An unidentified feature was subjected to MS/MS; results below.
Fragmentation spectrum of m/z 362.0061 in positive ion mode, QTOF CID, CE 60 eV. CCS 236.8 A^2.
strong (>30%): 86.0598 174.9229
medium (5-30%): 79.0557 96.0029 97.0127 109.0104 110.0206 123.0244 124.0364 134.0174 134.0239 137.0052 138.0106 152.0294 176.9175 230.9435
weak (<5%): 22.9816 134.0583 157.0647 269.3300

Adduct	[M+H]+
Formula	C13H16BrNO4S
Groups	carboxylic acid, amide, morpholine, thiophene, aryl bromide
Smiles	O=C(O)C1CN(C(=O)CCCc2ccc(Br)s2)CCO1
